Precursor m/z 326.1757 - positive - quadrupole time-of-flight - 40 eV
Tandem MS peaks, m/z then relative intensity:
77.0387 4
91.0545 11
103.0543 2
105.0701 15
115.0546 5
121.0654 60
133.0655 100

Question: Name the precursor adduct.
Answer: [M+H]+
Question: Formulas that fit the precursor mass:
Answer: C20H23NO3 (+1.9 ppm), C15H24ClN5O (+4.6 ppm), C18H22F3NO (+9.5 ppm); 29 CHNOPSFCl formulas within 10 ppm
Question: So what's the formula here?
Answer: C20H23NO3
Question: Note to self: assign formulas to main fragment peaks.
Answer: 133.0655 C9H9O+, 121.0654 C8H9O+, 105.0701 C8H9+
Question: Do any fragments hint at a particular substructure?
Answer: 91.0545 = benzyl/tropylium; 77.0387 = phenyl
Question: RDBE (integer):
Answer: 10
Question: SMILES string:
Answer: COc1cccc(CN(C)C(=O)CC2OCCc3ccccc32)c1
Question: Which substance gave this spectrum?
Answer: 2-(3,4-dihydro-1H-2-benzopyran-1-yl)-N-[(3-methoxyphenyl)methyl]-N-methylacetamide
